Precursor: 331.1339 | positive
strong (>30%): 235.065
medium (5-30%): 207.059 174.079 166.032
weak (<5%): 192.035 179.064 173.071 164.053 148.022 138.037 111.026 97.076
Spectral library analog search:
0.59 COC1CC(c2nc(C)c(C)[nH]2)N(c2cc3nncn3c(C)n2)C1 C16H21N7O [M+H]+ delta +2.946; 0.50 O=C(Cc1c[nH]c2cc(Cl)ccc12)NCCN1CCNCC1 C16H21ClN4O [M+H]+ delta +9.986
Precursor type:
[M+H]+
Formulas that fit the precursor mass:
C15H18N6OS (+1.0 ppm), C10H22N2O10 (-2.5 ppm), C20H20F2S (+3.8 ppm), C12H16F6N4 (-3.9 ppm), C14H23ClN4OS (-4.5 ppm); 33 CHNOPSFCl formulas within 5 ppm
Elemental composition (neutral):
C15H18N6OS
Exercise: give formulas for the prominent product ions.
235.065 C10H11N4OS+; 179.064 C9H11N2S+; 138.037 C7H8NS+
Annotation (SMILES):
Cc1cc(C)n(C(CNC(=O)c2cn(C)nn2)c2cccs2)n1
Instrument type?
Orbitrap ID-X
Collision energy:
NCE 20
